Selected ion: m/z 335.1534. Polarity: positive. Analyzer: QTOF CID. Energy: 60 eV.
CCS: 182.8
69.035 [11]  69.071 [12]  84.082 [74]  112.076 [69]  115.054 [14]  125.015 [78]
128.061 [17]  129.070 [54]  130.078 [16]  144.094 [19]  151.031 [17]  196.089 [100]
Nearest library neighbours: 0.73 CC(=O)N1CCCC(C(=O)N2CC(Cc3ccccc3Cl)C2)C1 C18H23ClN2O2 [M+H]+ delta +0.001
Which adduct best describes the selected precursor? [M+H]+
Neutral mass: 334.1448
Formulas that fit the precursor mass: C11H25F2N2O5P (-2.4 ppm), C11H22F4N4OS (+3.2 ppm), C18H23ClN2O2 (+3.9 ppm), C15H24ClF5 (-7.6 ppm); 52 CHNOPSFCl formulas within 10 ppm
Formula: C18H23ClN2O2
Substructure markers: 125.015 = chlorobenzyl, 84.082 = tetrahydropyridinium (piperidine type)
Connectivity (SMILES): CC1(C(=O)N2CCC(c3cccc(Cl)c3)CC2)CCC(=O)NC1
